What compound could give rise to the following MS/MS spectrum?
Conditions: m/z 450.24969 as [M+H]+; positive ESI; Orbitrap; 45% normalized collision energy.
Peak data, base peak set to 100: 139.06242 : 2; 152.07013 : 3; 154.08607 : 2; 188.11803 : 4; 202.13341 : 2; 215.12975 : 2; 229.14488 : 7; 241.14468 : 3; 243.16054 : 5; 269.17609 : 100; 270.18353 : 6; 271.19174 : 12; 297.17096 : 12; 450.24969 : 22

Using [M+H]+, the arithmetic 450.24969 - 1.0073 gives 449.2424 Da for M.
48 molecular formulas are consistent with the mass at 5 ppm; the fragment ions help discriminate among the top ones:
C25H31N5O3 -0.6 ppm, 100%
C20H32ClN9O +1.3 ppm, 100%
C19H32N9O2P +1.7 ppm, 100%
C22H32FN5O4 -3.2 ppm, 100%
Equal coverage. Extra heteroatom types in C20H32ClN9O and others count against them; C25H31N5O3 stands (-0.6 ppm, RDBE 13).
Fragment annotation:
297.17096 C17H21N4O+, loss of C8H11NO2
271.19174 C16H23N4+, loss of C9H9NO3
269.17609 C16H21N4+, loss of C9H11NO3
243.16054 C14H19N4+, loss of C11H13NO3
241.14468 C14H17N4+, loss of C11H15NO3
229.14488 C13H17N4+, loss of C12H15NO3
188.11803 C11H14N3+, loss of C14H18N2O3
Interpreted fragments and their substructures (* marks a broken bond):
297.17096 *C(=O)C1CCCN(c2cnc3nc(CC)c(CC)nc3c2)C1
271.19174 *C1CCCN(c2cnc3nc(CC)c(CC)nc3c2)C1
269.17609 *C1CCCN(c2cnc3nc(CC)c(CC)nc3c2)C1
188.11803 *c1cnc2nc(CC)c(CC)nc2c1
The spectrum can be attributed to 1-{2,3-DIETHYLPYRIDO[2,3-B]PYRAZIN-7-YL}-N-(2,4-DIMETHOXYPHENYL)PIPERIDINE-3-CARBOXAMIDE, C25H31N5O3, CCc1nc2cc(N3CCCC(C(=O)Nc4ccc(OC)cc4OC)C3)cnc2nc1CC.
